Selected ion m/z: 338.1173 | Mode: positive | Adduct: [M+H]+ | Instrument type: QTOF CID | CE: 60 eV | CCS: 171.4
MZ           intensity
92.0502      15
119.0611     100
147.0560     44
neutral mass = 337.1096
formula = C15H19N3O4S
precursor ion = C15H20N3O4S+
fragments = 147.0560 C8H7N2O+; 119.0611 C7H7N2+; 92.0502 C6H6N+
smiles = CC1CCN(C(=O)Cn2c(=O)[nH]c3ccccc32)CCS1(=O)=O
